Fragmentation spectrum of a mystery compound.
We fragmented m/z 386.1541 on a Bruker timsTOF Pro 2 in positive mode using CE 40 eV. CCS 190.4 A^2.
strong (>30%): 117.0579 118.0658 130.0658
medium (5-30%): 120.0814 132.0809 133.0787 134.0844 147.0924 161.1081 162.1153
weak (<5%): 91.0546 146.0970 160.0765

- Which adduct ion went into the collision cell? [M+H]+
- Determine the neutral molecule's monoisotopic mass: 385.1460
- State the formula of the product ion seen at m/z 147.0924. C9H11N2+
- Informative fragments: 91.0546 = benzyl/tropylium
- Which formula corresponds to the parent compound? C20H23N3O3S
- Compound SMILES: CN1CCN(S(=O)(=O)c2ccc3c(c2)C(C)(C)C(=O)N3)c2ccccc2C1
- State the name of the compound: 3,3-dimethyl-5-[(4-methyl-2,3,4,5-tetrahydro-1H-1,4-benzodiazepin-1-yl)sulfonyl]-2,3-dihydro-1H-indol-2-one
